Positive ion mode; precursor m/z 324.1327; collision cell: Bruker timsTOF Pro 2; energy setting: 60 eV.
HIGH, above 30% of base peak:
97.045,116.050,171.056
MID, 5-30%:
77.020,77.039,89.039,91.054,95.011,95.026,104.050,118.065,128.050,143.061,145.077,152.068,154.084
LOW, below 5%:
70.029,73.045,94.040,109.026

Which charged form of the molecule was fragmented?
[M+H]+
Neutral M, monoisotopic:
323.1245
What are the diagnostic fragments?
77.039 = phenyl
Molecular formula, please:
C16H16F3N3O
Equivalents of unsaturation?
9
Enter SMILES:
C1C(C(F)(F)F)CCCN1C(=O)c1cncn1-c1ccccc1
Identify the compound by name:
1-(1-phenyl-1H-imidazole-5-carbonyl)-3-(trifluoromethyl)piperidine
